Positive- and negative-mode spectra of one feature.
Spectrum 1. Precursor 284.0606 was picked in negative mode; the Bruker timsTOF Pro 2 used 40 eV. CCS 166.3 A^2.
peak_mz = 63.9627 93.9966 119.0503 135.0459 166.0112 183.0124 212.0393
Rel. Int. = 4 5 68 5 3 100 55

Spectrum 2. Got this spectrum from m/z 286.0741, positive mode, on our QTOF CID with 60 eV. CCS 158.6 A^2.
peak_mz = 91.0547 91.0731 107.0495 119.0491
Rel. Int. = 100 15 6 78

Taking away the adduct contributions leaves 285.0679 from 284.0606 as [M-H]-; 285.0668 from 286.0741 as [M+H]+.
1. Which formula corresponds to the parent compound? C12H15NO5S
2. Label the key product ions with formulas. from the [M+H]+ precursor, 119.0491 C8H7O+, 107.0495 C7H7O+, 91.0547 C7H7+
3. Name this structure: 2-(N-methyl-2,3-dihydro-1-benzofuran-5-sulfonamido)propanoic acid
4. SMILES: CC(C(=O)O)N(C)S(=O)(=O)c1ccc2c(c1)CCO2
